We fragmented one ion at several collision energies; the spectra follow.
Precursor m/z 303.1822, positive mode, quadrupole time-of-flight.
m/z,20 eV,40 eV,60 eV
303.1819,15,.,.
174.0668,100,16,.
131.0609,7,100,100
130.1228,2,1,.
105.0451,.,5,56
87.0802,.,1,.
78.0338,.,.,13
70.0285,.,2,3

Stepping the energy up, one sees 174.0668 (C9H8N3O+) lose its lead to 131.0609 (C8H7N2+).
Question: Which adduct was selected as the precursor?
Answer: [M+H]+
Question: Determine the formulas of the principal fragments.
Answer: 174.0668 C9H8N3O+, 131.0609 C8H7N2+, 78.0338 C5H4N+
Question: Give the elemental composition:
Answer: C16H22N4O2
Question: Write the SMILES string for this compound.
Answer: CCC1(C)CN(C(=O)NCc2cn3ccccc3n2)CCO1
